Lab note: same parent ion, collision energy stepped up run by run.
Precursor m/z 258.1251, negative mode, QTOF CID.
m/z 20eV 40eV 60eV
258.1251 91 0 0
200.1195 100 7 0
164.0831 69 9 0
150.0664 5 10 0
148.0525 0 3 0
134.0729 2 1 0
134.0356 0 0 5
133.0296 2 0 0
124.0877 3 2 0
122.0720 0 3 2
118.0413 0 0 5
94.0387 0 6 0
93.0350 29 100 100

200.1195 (C12H14N3-) is most intense at low collision energy but is overtaken by 93.0350 (C6H5O-) at high collision energy.
Question: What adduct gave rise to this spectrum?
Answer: [M-H]-
Question: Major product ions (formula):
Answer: 200.1195 C12H14N3-; 164.0831 C8H10N3O-; 93.0350 C6H5O-
Question: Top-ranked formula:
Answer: C14H17N3O2
Question: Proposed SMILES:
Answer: CC(C)c1c[nH]nc1NC(=O)COc1ccccc1
